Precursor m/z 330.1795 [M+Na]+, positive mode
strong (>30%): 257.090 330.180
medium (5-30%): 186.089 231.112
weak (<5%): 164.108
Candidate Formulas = C13H26FN3O4 (-1.5 ppm), C16H25N3O3 (+2.2 ppm), C11H26ClN7O (+5.0 ppm), C10H26N7O2P (+5.6 ppm), C16H25F4N (-6.6 ppm); 14 CHNOPSFCl formulas within 10 ppm
Formula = C16H25N3O3
Fragments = 257.090 C12H14N2NaO3+, 231.112 C13H15N2O2+, 186.089 C10H13NNaO+
Smiles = N(c1ccccc1OCC)C(C)C(=O)NC(=O)NC(C)(C)C
Instrument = Bruker timsTOF Pro 2
Collision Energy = 20 eV
Ccs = 188.2
